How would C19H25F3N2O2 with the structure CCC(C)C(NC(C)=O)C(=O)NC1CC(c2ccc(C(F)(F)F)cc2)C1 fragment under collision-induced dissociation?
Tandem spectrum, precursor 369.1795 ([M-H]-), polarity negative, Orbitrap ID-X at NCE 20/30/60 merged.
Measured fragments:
mass = [41.9982, 128.1082, 129.1031, 139.0878, 153.1032, 154.0869, 155.1189, 171.1133, 197.1289, 327.1687, 369.1791];
I = [8, 3, 15, 4, 4, 6, 63, 13, 14, 92, 100];
ann = ["CNO-", "C7H14NO-", "C6H13N2O-", "C7H11N2O-", "C8H13N2O-", "C8H12NO2-", "C8H15N2O-", "C8H15N2O2-", "C10H17N2O2-", "C17H22F3N2O-", "C19H24F3N2O2-"]
